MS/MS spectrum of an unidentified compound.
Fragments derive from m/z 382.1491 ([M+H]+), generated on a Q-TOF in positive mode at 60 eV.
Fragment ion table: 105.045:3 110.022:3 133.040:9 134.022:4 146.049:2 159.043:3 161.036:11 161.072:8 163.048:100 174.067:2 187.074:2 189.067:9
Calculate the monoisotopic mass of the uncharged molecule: 381.1413. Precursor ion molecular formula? C17H19F3N5O2+. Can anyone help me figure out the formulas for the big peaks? 189.067 C10H9N2O2+; 163.048 C6H6F3N2+; 161.036 C8H5N2O2+. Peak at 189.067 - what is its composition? C10H9N2O2+. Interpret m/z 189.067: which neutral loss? C7H10F3N3. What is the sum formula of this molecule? C17H18F3N5O2. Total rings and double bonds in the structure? 10. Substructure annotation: amide, benzene ring, imidazole, pyrazole, trifluoromethyl. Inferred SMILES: CCn1c(=O)[nH]c2cc(C(=O)N(C)Cc3cn(C)nc3C(F)(F)F)ccc21.
